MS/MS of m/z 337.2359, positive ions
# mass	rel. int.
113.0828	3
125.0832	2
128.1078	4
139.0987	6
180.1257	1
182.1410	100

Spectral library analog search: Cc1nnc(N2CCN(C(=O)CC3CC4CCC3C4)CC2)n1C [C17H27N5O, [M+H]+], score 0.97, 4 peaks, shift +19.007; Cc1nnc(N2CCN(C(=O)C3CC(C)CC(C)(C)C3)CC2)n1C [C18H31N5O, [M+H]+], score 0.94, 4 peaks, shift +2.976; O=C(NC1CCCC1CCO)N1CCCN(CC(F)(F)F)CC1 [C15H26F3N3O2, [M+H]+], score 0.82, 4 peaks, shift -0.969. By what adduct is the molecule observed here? [M+H]+. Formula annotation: C16H28N6O2. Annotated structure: Cc1nnc(N2CCN(C(=O)C(C)NC(=O)C(C)(C)C)CC2)n1C. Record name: N-{1-[4-(4,5-dimethyl-4H-1,2,4-triazol-3-yl)piperazin-1-yl]-1-oxopropan-2-yl}-2,2-dimethylpropanamide. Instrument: Bruker timsTOF Pro 2. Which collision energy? 40 eV.
